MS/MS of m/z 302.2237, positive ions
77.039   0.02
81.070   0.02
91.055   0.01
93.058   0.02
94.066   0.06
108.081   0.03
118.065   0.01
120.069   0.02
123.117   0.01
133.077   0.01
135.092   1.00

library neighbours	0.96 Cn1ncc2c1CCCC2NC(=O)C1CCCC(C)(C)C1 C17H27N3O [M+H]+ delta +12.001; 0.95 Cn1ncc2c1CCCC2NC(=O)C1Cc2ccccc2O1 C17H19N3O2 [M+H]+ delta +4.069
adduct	[M+H]+
neutral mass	301.2154
candidate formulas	C15H28FN3O2 (-0.4 ppm), C16H32NO2P (-2.1 ppm), C17H32ClNO (-2.7 ppm), C18H27N3O (+3.4 ppm), C13H27F4N3 (+7.7 ppm); 8 CHNOPSFCl formulas within 10 ppm
formula	C18H27N3O
fragments	135.092 C8H11N2+; 94.066 C6H8N+
groups	amide; pyrazole
smiles	CC(C)=CC1C(C(=O)NC2CCCc3c2cnn3C)C1(C)C
instrument	Bruker timsTOF Pro 2
collision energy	40 eV
ccs	187.6
